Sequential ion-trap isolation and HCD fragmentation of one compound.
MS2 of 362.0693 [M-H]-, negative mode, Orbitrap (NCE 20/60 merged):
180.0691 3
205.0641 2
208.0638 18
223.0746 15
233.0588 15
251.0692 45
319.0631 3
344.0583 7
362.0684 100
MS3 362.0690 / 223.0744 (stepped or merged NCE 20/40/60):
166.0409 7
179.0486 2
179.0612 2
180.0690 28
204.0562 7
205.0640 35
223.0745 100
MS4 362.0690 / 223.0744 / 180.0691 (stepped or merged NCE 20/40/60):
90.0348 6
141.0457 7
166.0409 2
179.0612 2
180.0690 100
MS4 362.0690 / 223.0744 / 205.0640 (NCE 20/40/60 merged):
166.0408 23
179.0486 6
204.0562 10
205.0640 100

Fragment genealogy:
C20H13ClN3O2-, minus C7H4ClO gives C13H9N3O-, minus CHNO gives C12H8N2-
C20H13ClN3O2-, minus C7H4ClO gives C13H9N3O-, minus H2O gives C13H7N3-
Composition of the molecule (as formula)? C20H14ClN3O2
What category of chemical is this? Benzimidazoles / Phenylbenzimidazoles
Which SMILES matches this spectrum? NC(=O)c1ccc2nc(-c3ccc(Oc4ccc(Cl)cc4)cc3)[nH]c2c1
